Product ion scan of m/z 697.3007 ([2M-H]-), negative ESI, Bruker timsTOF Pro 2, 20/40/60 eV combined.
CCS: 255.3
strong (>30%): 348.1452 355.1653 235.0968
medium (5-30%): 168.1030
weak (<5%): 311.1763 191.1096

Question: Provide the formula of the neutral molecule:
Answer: C18H23NO6
Question: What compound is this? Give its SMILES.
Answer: COc1cc(C(=O)N2CCOCC2C(=O)O)ccc1OC1CCCC1
